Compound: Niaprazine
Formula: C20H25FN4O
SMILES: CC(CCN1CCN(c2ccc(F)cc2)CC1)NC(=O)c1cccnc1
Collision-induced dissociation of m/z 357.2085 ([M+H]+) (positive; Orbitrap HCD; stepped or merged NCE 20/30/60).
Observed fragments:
+++, over 30%: 106.0285 [C6H4NO+] 177.1025 [C10H13N2O+] | ++, 5 to 30%: 357.2083 [C20H26FN4O+] 149.0710 [C8H9N2O+] | +, up to 5%: 78.0336 [C5H4N+]
